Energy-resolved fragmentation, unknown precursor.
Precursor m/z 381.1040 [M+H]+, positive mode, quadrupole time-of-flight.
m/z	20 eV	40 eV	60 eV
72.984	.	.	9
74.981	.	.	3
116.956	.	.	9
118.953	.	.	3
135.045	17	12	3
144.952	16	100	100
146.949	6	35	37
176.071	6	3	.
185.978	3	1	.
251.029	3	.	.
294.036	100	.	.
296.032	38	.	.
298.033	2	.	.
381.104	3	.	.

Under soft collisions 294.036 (C14H13ClNO2S+) leads; under hard collisions 144.952 (C5H2ClOS+) leads.
1. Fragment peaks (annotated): 294.036 C14H13ClNO2S+; 144.952 C5H2ClOS+
2. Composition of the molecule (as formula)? C18H21ClN2O3S
3. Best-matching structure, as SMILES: COc1ccc(C(CNC(=O)c2ccc(Cl)s2)N2CCOCC2)cc1
